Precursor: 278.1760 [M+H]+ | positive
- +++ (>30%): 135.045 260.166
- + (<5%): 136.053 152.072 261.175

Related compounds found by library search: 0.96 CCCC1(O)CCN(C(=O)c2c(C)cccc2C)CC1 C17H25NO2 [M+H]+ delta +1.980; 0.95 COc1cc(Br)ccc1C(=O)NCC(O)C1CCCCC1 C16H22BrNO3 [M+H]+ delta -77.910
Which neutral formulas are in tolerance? C9H23N7OS (+0.9 ppm), C16H23NO3 (+3.4 ppm), C9H20FN7O2 (+8.9 ppm); 10 CHNOPSFCl formulas within 10 ppm
Formula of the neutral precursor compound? C16H23NO3
Total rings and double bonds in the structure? 6
Present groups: amide; alcohol; methoxy; benzene ring
Structure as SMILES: COc1ccccc1C(=O)NCC1(O)CCCCCC1
Instrument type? Bruker timsTOF Pro 2
Collision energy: 20 eV
Collision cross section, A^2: 166.4
